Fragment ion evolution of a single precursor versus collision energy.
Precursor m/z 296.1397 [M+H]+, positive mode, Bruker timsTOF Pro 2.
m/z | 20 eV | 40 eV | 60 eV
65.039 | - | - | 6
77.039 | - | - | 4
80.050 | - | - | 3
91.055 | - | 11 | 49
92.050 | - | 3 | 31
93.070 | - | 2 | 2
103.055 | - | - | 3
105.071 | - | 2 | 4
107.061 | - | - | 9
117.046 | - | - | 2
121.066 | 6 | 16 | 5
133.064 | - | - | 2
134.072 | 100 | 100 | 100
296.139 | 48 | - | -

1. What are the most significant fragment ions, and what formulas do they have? 134.072 C7H8N3+, 121.066 C8H9O+, 91.055 C7H7+
2. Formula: C17H17N3O2
3. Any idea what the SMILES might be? COc1ccccc1CCC(=O)Nc1nc2ccccc2[nH]1
